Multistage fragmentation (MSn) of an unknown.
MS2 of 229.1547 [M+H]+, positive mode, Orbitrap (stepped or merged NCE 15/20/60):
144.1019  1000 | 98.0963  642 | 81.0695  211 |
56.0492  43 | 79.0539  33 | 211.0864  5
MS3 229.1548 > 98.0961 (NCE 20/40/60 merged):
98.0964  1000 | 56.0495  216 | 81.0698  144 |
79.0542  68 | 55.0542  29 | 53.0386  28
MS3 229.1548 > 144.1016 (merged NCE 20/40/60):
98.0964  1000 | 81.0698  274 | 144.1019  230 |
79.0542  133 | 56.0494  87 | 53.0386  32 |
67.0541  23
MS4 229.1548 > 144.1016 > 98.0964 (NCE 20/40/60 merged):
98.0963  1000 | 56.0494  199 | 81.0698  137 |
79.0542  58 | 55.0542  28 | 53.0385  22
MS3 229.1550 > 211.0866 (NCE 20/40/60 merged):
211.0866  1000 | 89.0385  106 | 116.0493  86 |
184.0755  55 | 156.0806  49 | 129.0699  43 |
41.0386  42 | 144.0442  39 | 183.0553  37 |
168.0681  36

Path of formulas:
C11H21N2O3+ -(C5H9NO3)-> C6H12N+
C11H21N2O3+ -(C4H7NO)-> C7H14NO2+ -(CH2O2)-> C6H12N+
1. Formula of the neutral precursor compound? C11H20N2O3
2. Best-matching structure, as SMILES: CC(C)NC(=O)NC1(C(=O)O)CCCCC1
